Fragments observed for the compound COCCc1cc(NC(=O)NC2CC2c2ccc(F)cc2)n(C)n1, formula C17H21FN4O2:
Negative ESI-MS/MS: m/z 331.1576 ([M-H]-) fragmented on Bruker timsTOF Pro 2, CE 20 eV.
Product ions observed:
```
148.0551;11 C9H7FN-
150.0726;16 C9H9FN-
154.0994;100
283.1071;2
```
